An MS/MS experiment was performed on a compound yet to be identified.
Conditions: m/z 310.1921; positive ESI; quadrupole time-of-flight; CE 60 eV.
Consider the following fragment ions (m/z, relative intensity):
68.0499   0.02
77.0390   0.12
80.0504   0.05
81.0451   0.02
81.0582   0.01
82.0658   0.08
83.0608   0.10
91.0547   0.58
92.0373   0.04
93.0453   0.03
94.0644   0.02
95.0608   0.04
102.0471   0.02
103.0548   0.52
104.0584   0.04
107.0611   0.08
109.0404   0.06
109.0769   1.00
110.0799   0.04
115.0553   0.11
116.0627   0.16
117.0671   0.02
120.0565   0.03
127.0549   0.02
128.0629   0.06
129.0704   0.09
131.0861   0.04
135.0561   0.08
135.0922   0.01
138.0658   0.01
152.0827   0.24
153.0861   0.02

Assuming [M+H]+, subtracting the adduct gives 310.1921 - 1.0073 = 309.1848 Da for the neutral.
Candidate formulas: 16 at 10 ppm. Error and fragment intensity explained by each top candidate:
C16H24FN3O2 -1.4 ppm, 92%
C19H23N3O +2.3 ppm, 92%
C17H28NO2P -3.0 ppm, 48%
C12H20FN9 +7.3 ppm, 82%
C16H27N3OS -8.6 ppm, 91%
Fragment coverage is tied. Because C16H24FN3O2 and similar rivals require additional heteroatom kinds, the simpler C19H23N3O is chosen (+2.3 ppm; RDBE 10).
MS2 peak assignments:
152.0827 C7H10N3O+, loss of C12H14
116.0627 C9H8+, loss of C10H16N3O
115.0553 C9H7+, loss of C10H17N3O
109.0769 C6H9N2+, loss of C13H15NO
103.0548 C8H7+, loss of C11H17N3O
91.0547 C7H7+, loss of C12H17N3O
77.0390 C6H5+, loss of C13H19N3O; phenyl
Substructures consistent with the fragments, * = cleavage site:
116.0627 *C1(c2ccccc2)CC1
115.0553 *C1(c2ccccc2)CC1
77.0390 *c1ccccc1
Correct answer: Cn1ncc(C2CCC2)c1C(=O)NCC1(c2ccccc2)CC1 with formula C19H23N3O
